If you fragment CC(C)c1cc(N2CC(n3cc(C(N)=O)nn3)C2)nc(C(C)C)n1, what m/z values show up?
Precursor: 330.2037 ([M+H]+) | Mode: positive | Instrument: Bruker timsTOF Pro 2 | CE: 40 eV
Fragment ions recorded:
121.077 (15), 123.056 (11), 149.108 (34), 163.124 (13), 164.127 (44), 165.131 (48), 176.123 (19), 177.138 (69), 180.151 (82), 188.124 (12), 191.155 (76), 192.153 (92), 202.139 (12), 203.152 (48), 204.151 (92), 218.166 (100)
CCS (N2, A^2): 191.8
